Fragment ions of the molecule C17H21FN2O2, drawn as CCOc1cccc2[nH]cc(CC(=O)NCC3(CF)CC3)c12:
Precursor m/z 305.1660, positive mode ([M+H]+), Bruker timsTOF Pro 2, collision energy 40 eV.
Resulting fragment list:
{174.0919, 100}
{146.0973, 67} C7H13FNO+
{131.0736, 30} C6H10FNO+
{146.0606, 27}
{130.0662, 23} C6H9FNO+
{159.0687, 8}
{145.0532, 4}
{156.0815, 4}
